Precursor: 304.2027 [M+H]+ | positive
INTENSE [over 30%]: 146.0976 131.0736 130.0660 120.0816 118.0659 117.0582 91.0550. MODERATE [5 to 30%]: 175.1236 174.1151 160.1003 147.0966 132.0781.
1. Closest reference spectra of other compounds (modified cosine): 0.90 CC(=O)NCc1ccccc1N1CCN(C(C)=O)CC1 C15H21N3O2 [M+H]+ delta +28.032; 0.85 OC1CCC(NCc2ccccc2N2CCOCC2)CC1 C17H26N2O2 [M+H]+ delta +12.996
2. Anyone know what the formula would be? C17H25N3O2
3. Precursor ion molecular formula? C17H26N3O2+
4. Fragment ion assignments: 146.0976 C10H12N+; 131.0736 C9H9N+; 120.0816 C8H10N+; 118.0659 C8H8N+; 91.0550 C7H7+
5. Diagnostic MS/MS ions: 91.0550 = benzyl/tropylium
6. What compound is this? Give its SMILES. CCC(=O)NCc1ccccc1N1CCN(C(=O)CC)CC1
7. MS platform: Bruker timsTOF Pro 2
8. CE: 60 eV
9. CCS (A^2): 174.0
